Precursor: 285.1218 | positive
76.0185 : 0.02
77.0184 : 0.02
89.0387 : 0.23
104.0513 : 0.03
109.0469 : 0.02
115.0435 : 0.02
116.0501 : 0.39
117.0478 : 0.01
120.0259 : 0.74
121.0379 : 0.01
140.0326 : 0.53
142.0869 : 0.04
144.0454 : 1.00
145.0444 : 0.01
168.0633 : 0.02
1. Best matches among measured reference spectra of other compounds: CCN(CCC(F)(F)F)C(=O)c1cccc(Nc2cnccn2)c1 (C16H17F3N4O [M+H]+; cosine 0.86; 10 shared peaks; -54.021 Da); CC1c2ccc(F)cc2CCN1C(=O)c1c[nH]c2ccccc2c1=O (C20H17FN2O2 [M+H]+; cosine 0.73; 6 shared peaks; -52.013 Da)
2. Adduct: [M+H]+
3. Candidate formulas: C14H15F3N2O (+3.1 ppm), C13H26Cl2S (+4.6 ppm), C12H20N4S2 (+5.6 ppm); 32 CHNOPSFCl formulas within 10 ppm
4. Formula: C14H15F3N2O
5. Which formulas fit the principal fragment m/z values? 144.0454 C9H6NO+; 140.0326 C4H5F3NO+; 120.0259 C4H4F2NO+
6. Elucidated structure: CCN(CCC(F)(F)F)C(=O)c1cc2ccccc2[nH]1
7. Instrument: Bruker timsTOF Pro 2
8. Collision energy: 40 eV
9. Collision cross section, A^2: 159.7
